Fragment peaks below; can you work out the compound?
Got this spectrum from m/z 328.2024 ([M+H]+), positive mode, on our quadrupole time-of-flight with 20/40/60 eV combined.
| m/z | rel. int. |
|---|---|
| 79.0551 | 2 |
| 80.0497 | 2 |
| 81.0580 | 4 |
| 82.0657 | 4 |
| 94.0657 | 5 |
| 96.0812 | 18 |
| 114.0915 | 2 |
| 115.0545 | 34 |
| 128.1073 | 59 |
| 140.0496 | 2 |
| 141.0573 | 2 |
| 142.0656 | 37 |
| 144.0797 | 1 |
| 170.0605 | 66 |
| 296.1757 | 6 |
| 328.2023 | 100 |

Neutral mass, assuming [M+H]+: 328.2024 - 1.0073 = 327.1951 Da.
Candidates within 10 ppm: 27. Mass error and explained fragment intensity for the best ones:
C10H27FN7O2P +1.0 ppm, 83%
C19H25N3O2 +1.4 ppm, 97%
C9H23F2N9O2 +2.6 ppm, 80%
Top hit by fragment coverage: C19H25N3O2 [+1.4 ppm, RDBE 9]
Going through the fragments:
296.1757 C18H22N3O+, loss of methanol (CH4O)
170.0605 C11H8NO+, loss of C8H18N2O
142.0656 C10H8N+, loss of C9H18N2O2
128.1073 C7H14NO+, loss of C12H12N2O
96.0812 C6H10N+, loss of C13H16N2O2
Explained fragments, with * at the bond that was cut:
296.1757 *C1CC(CN(C)C(=O)c2ccc3nc(C)ccc3c2)N(C)C1
170.0605 *C(=O)c1ccc2nc(C)ccc2c1
142.0656 *c1ccc2nc(C)ccc2c1
128.1073 *CC1CC(OC)CN1C
Everything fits COC1CC(CN(C)C(=O)c2ccc3nc(C)ccc3c2)N(C)C1, a C19H25N3O2 molecule.
